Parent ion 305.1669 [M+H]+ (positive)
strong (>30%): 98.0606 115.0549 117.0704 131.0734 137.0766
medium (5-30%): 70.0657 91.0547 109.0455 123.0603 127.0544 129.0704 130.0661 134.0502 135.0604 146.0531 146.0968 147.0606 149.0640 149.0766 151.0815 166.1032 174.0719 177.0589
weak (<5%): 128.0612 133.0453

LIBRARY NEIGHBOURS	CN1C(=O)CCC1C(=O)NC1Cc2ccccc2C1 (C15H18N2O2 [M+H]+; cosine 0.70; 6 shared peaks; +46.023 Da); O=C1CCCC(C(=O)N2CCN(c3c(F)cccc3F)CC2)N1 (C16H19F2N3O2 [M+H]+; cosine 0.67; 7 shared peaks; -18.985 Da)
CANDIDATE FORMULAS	C17H21FN2O2 (+3.0 ppm), C17H24N2OS (-4.3 ppm), C10H18F2N8O (+8.1 ppm); 25 CHNOPSFCl formulas within 10 ppm
FORMULA	C17H21FN2O2
FRAGMENTS	174.0719 C11H9FN+, 137.0766 C9H10F+, 131.0734 C9H9N+, 117.0704 C9H9+, 109.0455 C7H6F+, 98.0606 C5H8NO+, 91.0547 C7H7+, 70.0657 C4H8N+
SMILES	Cc1cc(F)cc2c1CN(C(=O)CC1CCCC(=O)N1)CC2
INSTRUMENT	Bruker timsTOF Pro 2
COLLISION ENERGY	60 eV
CCS	179.1
